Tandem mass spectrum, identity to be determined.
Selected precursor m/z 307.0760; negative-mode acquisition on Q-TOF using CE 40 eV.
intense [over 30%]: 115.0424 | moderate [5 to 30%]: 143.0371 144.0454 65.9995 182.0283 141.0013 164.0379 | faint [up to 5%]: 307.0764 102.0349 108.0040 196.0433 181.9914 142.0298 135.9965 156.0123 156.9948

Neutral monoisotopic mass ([M-H]-): 307.0760 + 1.0073 = 308.0833 Da
Taking C14H16N2O4S from the 64 candidates at 10 ppm (+0.6 ppm error, RDBE 8).
Identify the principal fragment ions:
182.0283 C8H8NO2S-, loss of C6H7NO2
164.0379 C5H10NO3S-, loss of C9H5NO
144.0454 C9H6NO-, loss of C5H9NO3S
141.0013 C6H5O2S-, loss of C8H10N2O2
115.0424 C8H5N-, loss of C6H10NO4S
65.9995 C3NO-, loss of C11H15NO3S
Fragmentation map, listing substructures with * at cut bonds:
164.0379 *S(=O)(=O)N1CCOCC1C
144.0454 *c1ccccc1-c1ccno1
141.0013 *c1ccccc1S(*)(=O)=O
65.9995 *c1ccno1
Formula C14H16N2O4S - structure CC1COCCN1S(=O)(=O)c1ccccc1-c1ccno1.
